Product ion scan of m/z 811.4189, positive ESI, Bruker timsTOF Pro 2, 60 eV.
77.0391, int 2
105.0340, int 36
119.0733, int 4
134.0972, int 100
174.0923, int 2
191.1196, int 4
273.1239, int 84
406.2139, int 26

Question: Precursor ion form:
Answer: [2M+H]+
Question: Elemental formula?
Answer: C24H27N3O3
Question: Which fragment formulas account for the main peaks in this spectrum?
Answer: 273.1239 C15H17N2O3+, 134.0972 C9H12N+, 105.0340 C7H5O+
Question: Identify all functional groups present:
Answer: amide, lactam, benzene ring, piperazine
Question: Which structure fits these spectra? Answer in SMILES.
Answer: CCc1ccccc1N1CC(C(=O)N2CCN(C(=O)c3ccccc3)CC2)CC1=O
